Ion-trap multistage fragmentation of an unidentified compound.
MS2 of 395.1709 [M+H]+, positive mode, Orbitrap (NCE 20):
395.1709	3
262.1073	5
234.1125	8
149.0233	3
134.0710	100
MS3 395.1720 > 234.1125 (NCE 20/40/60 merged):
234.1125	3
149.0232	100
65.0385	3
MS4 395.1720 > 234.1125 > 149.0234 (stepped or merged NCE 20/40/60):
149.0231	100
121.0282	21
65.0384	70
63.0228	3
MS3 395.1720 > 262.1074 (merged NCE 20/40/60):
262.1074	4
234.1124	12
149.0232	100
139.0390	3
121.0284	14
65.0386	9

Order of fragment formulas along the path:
C21H23N4O4+ -(C8H7N3O)-> C13H16NO3+ -(C5H11N)-> C8H5O3+
C21H23N4O4+ -(C7H7N3)-> C14H16NO4+
Formula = C21H22N4O4
Name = N-(1H-1,3-BENZODIAZOL-2-YL)-2-[(2H-1,3-BENZODIOXOL-5-YL)FORMAMIDO]-3-METHYLPENTANAMIDE
Smiles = CCC(C)C(NC(=O)c1ccc2c(c1)OCO2)C(=O)Nc1nc2ccccc2[nH]1
